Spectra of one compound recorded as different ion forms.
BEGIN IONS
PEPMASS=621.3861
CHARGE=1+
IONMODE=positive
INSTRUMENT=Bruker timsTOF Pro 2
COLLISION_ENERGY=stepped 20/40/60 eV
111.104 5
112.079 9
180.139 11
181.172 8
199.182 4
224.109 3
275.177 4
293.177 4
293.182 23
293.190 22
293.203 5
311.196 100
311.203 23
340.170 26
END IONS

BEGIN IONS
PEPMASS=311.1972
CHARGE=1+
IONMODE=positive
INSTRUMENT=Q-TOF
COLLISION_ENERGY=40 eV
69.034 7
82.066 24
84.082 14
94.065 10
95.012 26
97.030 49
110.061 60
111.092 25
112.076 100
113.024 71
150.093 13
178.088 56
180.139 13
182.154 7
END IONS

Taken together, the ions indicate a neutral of 310.1894 from 621.3861 as [2M+H]+, 310.1899 from 311.1972 as [M+H]+.
So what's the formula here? C16H26N2O4
Formula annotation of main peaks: from the [2M+H]+ precursor, 275.177 C16H23N2O2+; 199.182 C11H23N2O+; 181.172 C11H21N2+; 180.139 C11H18NO+; 112.079 C6H10NO+
Enter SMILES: N1(C(=O)C2(C(=O)O)CC2)CCC(C(=O)NC(C)C(C)C)CC1
